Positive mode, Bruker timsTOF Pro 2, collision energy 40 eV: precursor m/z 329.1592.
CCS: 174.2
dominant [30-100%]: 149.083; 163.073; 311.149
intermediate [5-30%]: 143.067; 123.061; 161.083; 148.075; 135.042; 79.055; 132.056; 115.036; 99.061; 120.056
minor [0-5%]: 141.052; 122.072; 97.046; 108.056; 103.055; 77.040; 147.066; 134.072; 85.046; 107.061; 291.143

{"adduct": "[M+H]+", "formula": "C15H19F3N4O", "smiles": "Cc1cc2c(NCC3(O)CCCC(C(F)(F)F)C3)nccn2n1"}
